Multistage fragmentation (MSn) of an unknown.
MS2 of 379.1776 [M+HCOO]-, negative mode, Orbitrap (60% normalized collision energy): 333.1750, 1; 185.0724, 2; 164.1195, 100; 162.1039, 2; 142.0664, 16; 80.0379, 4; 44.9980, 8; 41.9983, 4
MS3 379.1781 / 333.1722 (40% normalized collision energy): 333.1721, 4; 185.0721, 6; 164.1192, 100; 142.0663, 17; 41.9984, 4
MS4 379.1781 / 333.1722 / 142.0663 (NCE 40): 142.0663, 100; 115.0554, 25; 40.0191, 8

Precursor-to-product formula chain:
C21H23N4O3-, minus CH2O2 gives C20H21N4O-, minus C10H13N3O gives C10H8N-
Formula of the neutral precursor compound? C20H22N4O
Structure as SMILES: n1cc[nH]c1CC1CCN(C(=O)c2ccc(-c3ccccc3)[nH]2)CC1
